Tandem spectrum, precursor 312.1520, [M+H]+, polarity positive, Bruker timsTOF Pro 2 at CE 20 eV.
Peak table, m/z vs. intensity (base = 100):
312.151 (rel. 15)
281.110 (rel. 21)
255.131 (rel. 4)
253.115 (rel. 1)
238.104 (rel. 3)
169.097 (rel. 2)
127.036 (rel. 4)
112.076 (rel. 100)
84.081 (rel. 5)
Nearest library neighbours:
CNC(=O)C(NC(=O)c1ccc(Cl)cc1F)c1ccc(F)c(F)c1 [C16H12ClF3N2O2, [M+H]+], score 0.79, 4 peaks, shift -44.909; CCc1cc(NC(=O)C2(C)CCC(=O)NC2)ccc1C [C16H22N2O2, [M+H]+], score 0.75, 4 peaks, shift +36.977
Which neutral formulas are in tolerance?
C15H19F2N3O2 (+0.6 ppm), C9H21N5O7 (+2.0 ppm), C10H22FN5O3S (+6.4 ppm), C13H18F5N3 (+8.5 ppm); 27 CHNOPSFCl formulas within 10 ppm
Chemical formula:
C15H19F2N3O2
What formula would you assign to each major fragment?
281.110 C14H15F2N2O2+, 255.131 C13H17F2N2O+, 127.036 C7H5F2+, 112.076 C6H10NO+, 84.081 C5H10N+
Fingerprint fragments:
84.081 = tetrahydropyridinium (piperidine type)
Write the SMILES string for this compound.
N(Cc1ccc(F)cc1F)C(=O)C1CCN(C(=O)NC)CC1
